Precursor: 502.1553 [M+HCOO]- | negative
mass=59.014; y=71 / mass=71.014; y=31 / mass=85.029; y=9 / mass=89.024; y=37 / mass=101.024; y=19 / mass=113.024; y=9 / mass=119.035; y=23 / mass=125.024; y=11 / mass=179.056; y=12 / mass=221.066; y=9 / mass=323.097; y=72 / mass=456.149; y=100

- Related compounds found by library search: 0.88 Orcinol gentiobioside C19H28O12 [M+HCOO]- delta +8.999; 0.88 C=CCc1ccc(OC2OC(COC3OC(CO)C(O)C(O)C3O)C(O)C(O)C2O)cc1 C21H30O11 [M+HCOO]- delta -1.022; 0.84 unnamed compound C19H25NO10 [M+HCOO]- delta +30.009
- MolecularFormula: C20H27NO11
- Key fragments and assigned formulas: 456.149 C20H26NO11-, 323.097 C12H19O10-, 89.024 C3H5O3-, 71.014 C3H3O2-, 59.014 C2H3O2-
- Do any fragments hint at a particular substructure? 113.024 = hexuronic-acid or hexose ring fragment; 59.014 = acetate or sugar cross-ring ion
- Structural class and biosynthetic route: Amino acids and Peptides > Amino acid glycosides > Cyanogenic glycosides
- Compound: amygdalin
- SMILES: N#CC(OC1OC(COC2OC(CO)C(O)C(O)C2O)C(O)C(O)C1O)c1ccccc1
- Where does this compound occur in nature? Prunus armeniaca, Prunus persica, Prunus domestica, Prunus sibirica and 13 more
- Which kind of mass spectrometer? Orbitrap ID-X, MSn scans merged into one pseudo-MS2
- Energy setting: NCE 15/20/40/60 merged
